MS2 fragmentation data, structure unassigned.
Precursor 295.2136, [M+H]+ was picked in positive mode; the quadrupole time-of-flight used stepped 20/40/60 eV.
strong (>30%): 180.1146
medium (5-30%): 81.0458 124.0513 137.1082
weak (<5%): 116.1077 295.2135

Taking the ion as [M+H]+, the neutral mass is 295.2136 - 1.0073 = 294.2063 Da.
Considering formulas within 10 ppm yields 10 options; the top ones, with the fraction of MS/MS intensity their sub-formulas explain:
C12H27FN4O3 -1.3 ppm, 100%
C15H26N4O2 +2.5 ppm, 100%
C13H31N2O3P -3.1 ppm, 100%
C14H31ClN2O2 -3.7 ppm, 80%
C8H23FN10O +7.8 ppm, 95%
Candidate C15H26N4O2 preferred (+2.5 ppm, RDBE 5); candidates such as C12H27FN4O3 achieve the same coverage only with more heteroatom kinds.
With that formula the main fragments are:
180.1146 C9H14N3O+, loss of C6H13NO
137.1082 C8H13N2+, loss of C7H14N2O2
124.0513 C5H6N3O+, loss of C10H21NO
81.0458 C4H5N2+, loss of C11H22N2O2
Structural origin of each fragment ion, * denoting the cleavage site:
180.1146 *C(=O)NCc1nccn1CC(C)C
137.1082 *Cc1nccn1CC(C)C
124.0513 *C(=O)NCc1nccn1*
On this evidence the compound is 3-ethyl-N-{[1-(2-methylpropyl)-1H-imidazol-2-yl]methyl}morpholine-4-carboxamide (C15H26N4O2), SMILES CCC1COCCN1C(=O)NCc1nccn1CC(C)C.
